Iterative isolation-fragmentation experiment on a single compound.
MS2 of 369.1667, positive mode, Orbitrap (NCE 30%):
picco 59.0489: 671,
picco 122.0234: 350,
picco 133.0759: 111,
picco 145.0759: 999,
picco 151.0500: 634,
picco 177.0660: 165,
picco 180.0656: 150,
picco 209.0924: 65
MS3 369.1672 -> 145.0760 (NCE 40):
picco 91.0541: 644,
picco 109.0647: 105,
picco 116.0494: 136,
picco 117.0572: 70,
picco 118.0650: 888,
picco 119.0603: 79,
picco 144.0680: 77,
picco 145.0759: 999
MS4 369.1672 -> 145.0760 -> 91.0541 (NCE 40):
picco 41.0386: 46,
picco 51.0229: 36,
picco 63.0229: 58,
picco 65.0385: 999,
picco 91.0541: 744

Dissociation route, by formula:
C18H21N6O3+ -(C9H12N4O3)-> C9H9N2+ -(C2H2N2)-> C7H7+
ADDUCT	[M+H]+
FORMULA	C18H20N6O3
SMILES	COCCOc1cc(C(=O)NCc2nnnn2-c2ccc(C)cc2)ccn1
